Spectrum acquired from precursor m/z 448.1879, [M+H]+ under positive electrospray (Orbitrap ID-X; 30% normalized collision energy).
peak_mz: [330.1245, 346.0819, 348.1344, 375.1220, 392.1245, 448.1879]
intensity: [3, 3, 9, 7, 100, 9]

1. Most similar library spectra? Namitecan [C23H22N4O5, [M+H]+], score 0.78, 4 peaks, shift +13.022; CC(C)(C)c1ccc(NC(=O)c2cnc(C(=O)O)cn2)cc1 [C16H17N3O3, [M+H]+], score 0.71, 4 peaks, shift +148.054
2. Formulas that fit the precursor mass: C25H25N3O5 (+2.7 ppm), C17H30ClN7O3S (-2.9 ppm), C21H31ClFNO6 (-4.0 ppm); 87 CHNOPSFCl formulas within 5 ppm
3. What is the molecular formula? C25H25N3O5
4. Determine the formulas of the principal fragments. 392.1245 C21H18N3O5+, 348.1344 C20H18N3O3+, 330.1245 C20H16N3O2+
5. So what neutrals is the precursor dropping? C4H8 (butene) to 392.1245
6. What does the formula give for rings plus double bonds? 15
7. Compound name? Gimatecan
8. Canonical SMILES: CCC1(O)C(=O)OCc2c1cc1n(c2=O)Cc2c-1nc1ccccc1c2C=NOC(C)(C)C
